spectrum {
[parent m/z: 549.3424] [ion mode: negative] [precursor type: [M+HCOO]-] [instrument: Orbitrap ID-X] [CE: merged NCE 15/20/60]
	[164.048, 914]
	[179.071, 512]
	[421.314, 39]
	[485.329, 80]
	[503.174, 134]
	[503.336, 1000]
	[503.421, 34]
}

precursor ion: C31H49O8-
formula: C30H48O6
rdbe: 7
name: Myrianthic acid
smiles: CC1CCC2(C(=O)O)CCC3(C)C(=CCC4C5(C)CC(O)C(O)C(C)(CO)C5CCC43C)C2C1(C)O
